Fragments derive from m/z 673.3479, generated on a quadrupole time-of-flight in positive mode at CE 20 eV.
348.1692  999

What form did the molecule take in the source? [2M+Na]+. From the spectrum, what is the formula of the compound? C19H23N3O2. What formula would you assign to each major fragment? 348.1692 C19H23N3NaO2+.
